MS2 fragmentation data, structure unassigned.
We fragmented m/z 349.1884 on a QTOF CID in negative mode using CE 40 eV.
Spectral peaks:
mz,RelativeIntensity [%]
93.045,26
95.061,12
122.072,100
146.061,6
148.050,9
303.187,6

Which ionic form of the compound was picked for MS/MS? [M+HCOO]-
Based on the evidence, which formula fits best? C16H24N4O2
Tentative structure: Cc1nccc(CNC(=O)NC2CCOCC23CCCC3)n1
